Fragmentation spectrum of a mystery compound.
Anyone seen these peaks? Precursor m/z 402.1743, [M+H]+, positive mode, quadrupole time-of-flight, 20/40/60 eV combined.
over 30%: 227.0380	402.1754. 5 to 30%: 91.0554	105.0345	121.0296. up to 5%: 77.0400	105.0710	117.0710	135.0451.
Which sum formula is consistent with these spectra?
C22H27NO4S
Q: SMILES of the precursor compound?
COCCS(=O)(=O)c1ccc(C(=O)N2CCCC(C)(c3ccccc3)C2)cc1
